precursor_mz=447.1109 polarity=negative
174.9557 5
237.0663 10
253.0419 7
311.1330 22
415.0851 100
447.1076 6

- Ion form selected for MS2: [M-H]-
- Possible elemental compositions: C23H17FN4O5 (-0.3 ppm), C17H25ClN4O6S (-0.3 ppm), C14H26ClFN4O7S (-2.9 ppm), C21H22FN2O6P (-4.0 ppm), C28H23Cl2F (+4.7 ppm); 154 CHNOPSFCl formulas within 5 ppm
- Based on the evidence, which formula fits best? C23H17FN4O5
- Main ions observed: 415.0851 C22H12FN4O4-, 237.0663 C14H9N2O2-
- Substructures: amide; methoxy; carbamate; benzene ring; pyrimidine; aryl fluoride
- Report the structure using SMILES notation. COC(=O)Nc1cc(NC(=O)c2ccc3c(=O)n(-c4ccccc4)c(=O)[nH]c3c2)ccc1F
- Instrument: Orbitrap ID-X
- Collision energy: 30% (normalized)
